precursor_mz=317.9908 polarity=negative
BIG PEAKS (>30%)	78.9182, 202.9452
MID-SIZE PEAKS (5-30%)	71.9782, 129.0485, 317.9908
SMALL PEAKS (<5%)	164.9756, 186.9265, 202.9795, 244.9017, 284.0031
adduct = [M-H]-
formula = C10H14BrN3O2S
fragments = 244.9017 C6H2BrN2O2S-; 202.9452 C5H4BrN2O2-; 129.0485 C5H9N2S-; 78.9182 Br-; 71.9782 CN2S-
diagnostic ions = 78.9182 = bromide
rdbe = 5
smiles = C(NC(=S)NNC(=O)c1ccc(Br)o1)C(C)C
instrument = Orbitrap ID-X
collision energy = merged NCE 20/30/60
